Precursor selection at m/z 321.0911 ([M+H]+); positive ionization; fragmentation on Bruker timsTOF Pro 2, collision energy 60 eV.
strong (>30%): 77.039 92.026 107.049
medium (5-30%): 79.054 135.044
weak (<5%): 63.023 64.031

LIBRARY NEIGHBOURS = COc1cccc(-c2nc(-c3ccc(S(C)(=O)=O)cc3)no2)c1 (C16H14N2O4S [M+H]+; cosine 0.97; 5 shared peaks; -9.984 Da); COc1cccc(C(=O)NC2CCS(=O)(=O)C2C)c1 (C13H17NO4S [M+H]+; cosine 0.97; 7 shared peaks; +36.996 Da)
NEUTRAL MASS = 320.0831
FORMULA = C15H16N2O4S
FRAGMENTS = 107.049 C7H7O+, 92.026 C6H4O+, 77.039 C6H5+
NAME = methyl 4-ethyl-2-(3-methoxybenzamido)-1,3-thiazole-5-carboxylate
SMILES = CCc1nc(NC(=O)c2cccc(OC)c2)sc1C(=O)OC
